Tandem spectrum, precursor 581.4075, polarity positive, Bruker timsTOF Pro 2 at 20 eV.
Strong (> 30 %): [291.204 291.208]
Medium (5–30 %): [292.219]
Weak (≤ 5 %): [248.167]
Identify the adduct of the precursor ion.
[2M+H]+
Give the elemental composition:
C17H26N2O2
Fragment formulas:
291.208 C17H27N2O2+
What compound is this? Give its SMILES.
C(C)C(NCc1cccc(C(=O)N(C)C)c1)C1CCCO1
